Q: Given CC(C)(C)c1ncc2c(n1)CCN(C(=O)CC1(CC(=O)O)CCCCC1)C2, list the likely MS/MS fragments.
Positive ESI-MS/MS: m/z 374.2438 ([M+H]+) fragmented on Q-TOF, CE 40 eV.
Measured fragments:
134.0974 (598) 158.0974 (351) 160.1004 (296) 163.1240 (238) 175.1240 (802) 192.1506 (503) 328.2393 (280) 356.2344 (999)
Ion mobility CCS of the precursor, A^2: 194.5
